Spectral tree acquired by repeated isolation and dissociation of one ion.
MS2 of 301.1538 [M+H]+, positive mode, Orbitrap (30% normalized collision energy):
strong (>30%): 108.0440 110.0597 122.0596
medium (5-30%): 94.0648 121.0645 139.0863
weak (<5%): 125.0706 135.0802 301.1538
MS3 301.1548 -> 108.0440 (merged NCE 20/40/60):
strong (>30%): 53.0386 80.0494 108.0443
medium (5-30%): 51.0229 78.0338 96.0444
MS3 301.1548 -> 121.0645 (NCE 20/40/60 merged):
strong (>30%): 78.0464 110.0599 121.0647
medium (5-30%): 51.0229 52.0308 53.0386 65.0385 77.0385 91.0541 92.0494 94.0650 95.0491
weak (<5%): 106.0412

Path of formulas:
C17H21N2O3+ -(C11H15NO2)-> C6H6NO+
C17H21N2O3+ -(C9H12N2O2)-> C8H9O+
Formula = C17H20N2O3
Smiles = COc1ccc(CCC(=O)NCc2cccnc2OC)cc1
